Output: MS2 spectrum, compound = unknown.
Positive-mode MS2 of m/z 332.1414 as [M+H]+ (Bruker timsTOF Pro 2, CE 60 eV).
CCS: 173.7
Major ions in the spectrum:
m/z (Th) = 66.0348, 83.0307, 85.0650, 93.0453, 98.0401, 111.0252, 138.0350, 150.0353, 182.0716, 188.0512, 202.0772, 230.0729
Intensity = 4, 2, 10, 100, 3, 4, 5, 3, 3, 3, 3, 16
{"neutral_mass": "331.1332", "precursor_ion": "C17H19FN3O3+", "fragments": "230.0729 C12H9FN3O+, 182.0716 C11H8N3+, 138.0350 C7H5FNO+, 111.0252 C6H4FO+, 85.0650 C5H9O+", "formula": "C17H18FN3O3", "rdbe": "10", "groups": "amide; benzene ring; aryl fluoride", "name": "N-{5-fluoro-2-[(oxolan-2-yl)methoxy]phenyl}-5-methylpyrazine-2-carboxamide", "smiles": "Cc1cnc(C(=O)Nc2cc(F)ccc2OCC2CCCO2)cn1"}
